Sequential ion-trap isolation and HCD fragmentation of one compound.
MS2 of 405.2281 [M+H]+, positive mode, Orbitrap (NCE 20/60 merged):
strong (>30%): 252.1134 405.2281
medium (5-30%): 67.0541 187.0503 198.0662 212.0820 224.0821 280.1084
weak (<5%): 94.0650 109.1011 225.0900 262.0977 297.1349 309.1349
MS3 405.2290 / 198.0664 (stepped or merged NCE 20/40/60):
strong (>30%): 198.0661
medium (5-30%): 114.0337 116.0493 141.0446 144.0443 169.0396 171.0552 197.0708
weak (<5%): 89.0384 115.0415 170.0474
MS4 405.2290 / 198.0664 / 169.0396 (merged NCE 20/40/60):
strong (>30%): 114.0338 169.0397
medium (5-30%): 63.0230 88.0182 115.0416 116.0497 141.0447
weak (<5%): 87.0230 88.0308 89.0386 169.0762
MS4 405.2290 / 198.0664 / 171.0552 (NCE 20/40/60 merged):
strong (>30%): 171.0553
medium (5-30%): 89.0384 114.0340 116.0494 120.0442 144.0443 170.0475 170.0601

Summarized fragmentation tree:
C24H29N4O2+, minus C13H21NO gives C11H8N3O+, minus CH3N gives C10H5N2O+
C24H29N4O2+, minus C13H21NO gives C11H8N3O+, minus CHN gives C10H7N2O+
Q: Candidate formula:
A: C24H28N4O2
Q: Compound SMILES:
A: C(CNC(=O)C1CCCN(c2ncnc3c2oc2ccccc23)C1)C1=CCCCC1
